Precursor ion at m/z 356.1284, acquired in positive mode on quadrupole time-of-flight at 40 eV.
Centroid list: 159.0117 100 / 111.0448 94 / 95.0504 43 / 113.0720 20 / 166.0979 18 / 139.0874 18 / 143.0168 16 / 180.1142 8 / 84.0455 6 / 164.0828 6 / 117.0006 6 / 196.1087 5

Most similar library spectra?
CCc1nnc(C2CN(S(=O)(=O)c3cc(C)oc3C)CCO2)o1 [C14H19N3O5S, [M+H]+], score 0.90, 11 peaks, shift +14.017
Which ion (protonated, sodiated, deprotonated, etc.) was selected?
[M+H]+
Computed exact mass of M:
355.1202
Suggest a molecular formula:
C15H21N3O5S
Report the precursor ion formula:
C15H22N3O5S+
Annotate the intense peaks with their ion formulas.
166.0979 C8H12N3O+, 159.0117 C6H7O3S+, 139.0874 C7H11N2O+, 113.0720 C5H9N2O+, 95.0504 C6H7O+
Putative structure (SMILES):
Cc1cc(S(=O)(=O)N2CCOC(c3nnc(C(C)C)o3)C2)c(C)o1
